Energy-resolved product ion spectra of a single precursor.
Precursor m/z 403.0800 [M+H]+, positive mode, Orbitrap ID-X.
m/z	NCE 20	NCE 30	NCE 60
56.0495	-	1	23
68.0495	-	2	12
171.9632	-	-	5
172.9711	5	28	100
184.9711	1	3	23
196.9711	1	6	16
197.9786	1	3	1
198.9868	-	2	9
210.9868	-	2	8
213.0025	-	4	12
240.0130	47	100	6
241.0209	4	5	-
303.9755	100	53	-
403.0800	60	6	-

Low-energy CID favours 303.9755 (C9H11BrN3O2S+), whereas high-energy CID favours 172.9711 (C5H6BrN2+).
1. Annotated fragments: 303.9755 C9H11BrN3O2S+, 240.0130 C9H11BrN3+, 213.0025 C8H10BrN2+, 196.9711 C7H6BrN2+, 184.9711 C6H6BrN2+, 172.9711 C5H6BrN2+, 68.0495 C4H6N+, 56.0495 C3H6N+
2. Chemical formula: C15H23BrN4O2S
3. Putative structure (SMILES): CC1CCN(S(=O)(=O)N2CCN(c3ccc(Br)cn3)CC2)CC1
